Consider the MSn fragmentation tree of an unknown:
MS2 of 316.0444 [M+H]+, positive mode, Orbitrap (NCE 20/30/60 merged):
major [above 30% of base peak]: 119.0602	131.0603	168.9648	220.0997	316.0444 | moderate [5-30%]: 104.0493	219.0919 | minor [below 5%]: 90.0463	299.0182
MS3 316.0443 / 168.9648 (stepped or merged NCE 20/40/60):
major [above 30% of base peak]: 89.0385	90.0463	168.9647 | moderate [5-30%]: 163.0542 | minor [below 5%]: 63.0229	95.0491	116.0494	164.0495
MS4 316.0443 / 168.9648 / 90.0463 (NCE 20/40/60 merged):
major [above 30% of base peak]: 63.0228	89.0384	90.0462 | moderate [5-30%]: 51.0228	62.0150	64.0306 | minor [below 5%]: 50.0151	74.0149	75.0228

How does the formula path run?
C15H15BrN3+, minus C8H9N3 gives C7H6Br+, minus Br gives C7H6+
formula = C15H14BrN3
smiles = Brc1ccc(CNCc2nc3ccccc3[nH]2)cc1
